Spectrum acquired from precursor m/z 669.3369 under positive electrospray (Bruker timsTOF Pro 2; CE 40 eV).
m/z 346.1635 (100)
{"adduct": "[2M+Na]+", "formula": "C17H25NO5", "fragments": "346.1635 C17H25NNaO5+", "rdbe": "6"}
